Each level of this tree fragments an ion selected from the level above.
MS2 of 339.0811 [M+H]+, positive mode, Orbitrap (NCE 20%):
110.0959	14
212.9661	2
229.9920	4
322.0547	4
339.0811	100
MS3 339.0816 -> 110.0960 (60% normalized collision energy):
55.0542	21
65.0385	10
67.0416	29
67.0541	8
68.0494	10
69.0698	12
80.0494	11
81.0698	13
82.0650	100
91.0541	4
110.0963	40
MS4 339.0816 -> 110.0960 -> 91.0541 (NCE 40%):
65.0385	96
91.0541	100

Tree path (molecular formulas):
C14H20BrN4O+ -(C7H8BrN3O)-> C7H12N+ -(H5N)-> C7H7+
Formula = C14H19BrN4O
Smiles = O=C(NC12CCCC1NCC2)c1nn2c(c1Br)CCC2
